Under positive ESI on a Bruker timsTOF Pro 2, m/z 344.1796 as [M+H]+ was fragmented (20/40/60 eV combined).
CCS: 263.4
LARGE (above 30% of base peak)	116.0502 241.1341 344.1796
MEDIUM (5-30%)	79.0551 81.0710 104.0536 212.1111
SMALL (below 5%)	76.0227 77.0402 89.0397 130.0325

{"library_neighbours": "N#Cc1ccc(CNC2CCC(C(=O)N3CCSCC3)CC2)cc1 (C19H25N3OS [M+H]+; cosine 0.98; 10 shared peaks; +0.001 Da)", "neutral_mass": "343.1718", "formula": "C19H25N3OS", "fragments": "241.1341 C15H17N2O+; 116.0502 C8H6N+; 104.0536 C4H10NS+", "smiles": "N#Cc1cccc(CNC2CCC(C(=O)N3CCSCC3)CC2)c1"}
